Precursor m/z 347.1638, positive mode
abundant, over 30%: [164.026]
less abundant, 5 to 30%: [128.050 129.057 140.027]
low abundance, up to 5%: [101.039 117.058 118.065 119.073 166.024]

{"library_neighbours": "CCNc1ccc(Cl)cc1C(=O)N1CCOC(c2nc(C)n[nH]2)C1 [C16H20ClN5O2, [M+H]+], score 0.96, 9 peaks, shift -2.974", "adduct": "[M+H]+", "candidate_formulas": "C18H23ClN4O (+1.4 ppm), C16H22N6OS (-3.1 ppm), C10H21F3N6O4 (-3.2 ppm); 64 CHNOPSFCl formulas within 10 ppm", "formula": "C18H23ClN4O", "fragments": "164.026 C9H7ClN+; 129.057 C9H7N+; 128.050 C9H6N+", "rdbe": "9", "smiles": "CCNc1ccc(Cl)cc1C(=O)N1CCC(c2ccnn2C)CC1", "instrument": "Bruker timsTOF Pro 2", "collision_energy": "60 eV", "ccs": "174.0"}
